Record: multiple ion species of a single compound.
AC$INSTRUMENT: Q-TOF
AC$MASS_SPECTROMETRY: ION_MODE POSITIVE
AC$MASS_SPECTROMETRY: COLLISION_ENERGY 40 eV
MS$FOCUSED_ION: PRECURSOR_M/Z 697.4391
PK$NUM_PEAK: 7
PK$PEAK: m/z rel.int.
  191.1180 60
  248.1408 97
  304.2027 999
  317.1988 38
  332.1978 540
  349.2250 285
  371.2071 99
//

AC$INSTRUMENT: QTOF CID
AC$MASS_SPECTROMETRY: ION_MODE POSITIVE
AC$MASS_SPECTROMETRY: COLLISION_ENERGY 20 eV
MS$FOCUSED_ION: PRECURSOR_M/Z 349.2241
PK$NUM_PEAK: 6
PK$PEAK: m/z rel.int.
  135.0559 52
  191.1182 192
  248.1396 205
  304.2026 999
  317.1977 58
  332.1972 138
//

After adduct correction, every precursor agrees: 348.2159 from 697.4391 as [2M+H]+; 348.2168 from 349.2241 as [M+H]+.
1. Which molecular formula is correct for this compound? C18H28N4O3
2. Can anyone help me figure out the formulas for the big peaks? from the [M+H]+ precursor, 332.1972 C18H26N3O3+; 317.1977 C17H25N4O2+; 304.2026 C17H26N3O2+; 248.1396 C13H18N3O2+; 191.1182 C11H15N2O+
3. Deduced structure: COCC1(C(N)=O)CCCN1C(=O)c1cc(C2CC2)n(C(C)(C)C)n1
